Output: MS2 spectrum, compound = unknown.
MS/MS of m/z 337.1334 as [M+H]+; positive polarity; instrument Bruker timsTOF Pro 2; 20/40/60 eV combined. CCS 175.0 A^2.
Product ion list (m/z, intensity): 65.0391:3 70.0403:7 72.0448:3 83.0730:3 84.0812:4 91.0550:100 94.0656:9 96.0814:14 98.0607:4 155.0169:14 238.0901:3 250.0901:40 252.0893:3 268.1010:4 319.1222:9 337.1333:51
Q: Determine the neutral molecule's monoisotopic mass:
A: 336.1256
Q: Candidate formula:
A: C15H20N4O3S
Q: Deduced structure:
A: Cc1ccccc1S(=O)(=O)N1CCCC(O)(Cn2ccnn2)C1
